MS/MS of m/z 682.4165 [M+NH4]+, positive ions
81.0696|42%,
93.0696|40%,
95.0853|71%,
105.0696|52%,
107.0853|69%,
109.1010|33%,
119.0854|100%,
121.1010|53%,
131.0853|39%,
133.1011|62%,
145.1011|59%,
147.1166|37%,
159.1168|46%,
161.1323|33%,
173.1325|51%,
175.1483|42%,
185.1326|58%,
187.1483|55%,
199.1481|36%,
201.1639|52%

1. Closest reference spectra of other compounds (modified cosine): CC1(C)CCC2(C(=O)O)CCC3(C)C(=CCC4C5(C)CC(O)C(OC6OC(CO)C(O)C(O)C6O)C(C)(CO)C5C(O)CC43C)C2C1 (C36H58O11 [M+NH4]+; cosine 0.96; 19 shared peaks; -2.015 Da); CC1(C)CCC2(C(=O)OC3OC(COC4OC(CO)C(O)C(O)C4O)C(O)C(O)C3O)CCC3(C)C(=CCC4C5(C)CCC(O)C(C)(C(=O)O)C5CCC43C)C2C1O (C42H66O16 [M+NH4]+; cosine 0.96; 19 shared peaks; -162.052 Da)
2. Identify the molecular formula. C36H56O11
3. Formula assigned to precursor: C36H60NO11+
4. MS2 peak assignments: 145.1011 C11H13+, 133.1011 C10H13+, 119.0854 C9H11+, 107.0853 C8H11+, 95.0853 C7H11+
5. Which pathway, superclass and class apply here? Terpenoids > Triterpenoids
6. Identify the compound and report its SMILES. CC1(C)CCC2(C(=O)OC3OC(CO)C(O)C(O)C3O)CCC3(C)C(=CCC4C5(C)CCC(O)C(C)(C(=O)O)C5CCC43C)C2C1O
7. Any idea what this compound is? Ilexhainanoside D
8. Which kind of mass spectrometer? Orbitrap ID-X
9. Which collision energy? 60% (normalized)
